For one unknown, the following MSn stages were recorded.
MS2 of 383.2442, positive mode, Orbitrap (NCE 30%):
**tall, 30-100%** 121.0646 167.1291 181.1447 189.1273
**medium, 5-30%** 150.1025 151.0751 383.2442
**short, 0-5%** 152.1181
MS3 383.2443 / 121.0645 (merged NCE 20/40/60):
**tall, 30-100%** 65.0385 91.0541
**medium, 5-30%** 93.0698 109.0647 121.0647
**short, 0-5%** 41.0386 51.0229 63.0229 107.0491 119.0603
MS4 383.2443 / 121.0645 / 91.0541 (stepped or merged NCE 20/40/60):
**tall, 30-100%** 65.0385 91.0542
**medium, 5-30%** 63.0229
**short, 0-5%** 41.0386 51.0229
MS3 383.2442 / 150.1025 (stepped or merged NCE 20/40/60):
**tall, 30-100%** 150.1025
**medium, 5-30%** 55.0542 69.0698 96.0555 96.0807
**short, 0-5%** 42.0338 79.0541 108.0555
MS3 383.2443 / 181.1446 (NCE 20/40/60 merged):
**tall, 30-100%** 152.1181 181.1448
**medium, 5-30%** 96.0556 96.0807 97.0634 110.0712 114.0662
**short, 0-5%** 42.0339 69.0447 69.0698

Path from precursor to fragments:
C22H31N4O2+, minus C14H22N4O gives C8H9O+, minus CH2O gives C7H7+
C22H31N4O2+, minus C14H19NO2 gives C8H12N3+
Adduct: [M+H]+
Formula: C22H30N4O2
Smiles: COc1ccccc1C1(C(=O)NCc2nnc3n2CCCCC3)CCCCC1
Name: 1-(2-methoxyphenyl)-N-({5H,6H,7H,8H,9H-[1,2,4]triazolo[4,3-a]azepin-3-yl}methyl)cyclohexane-1-carboxamide
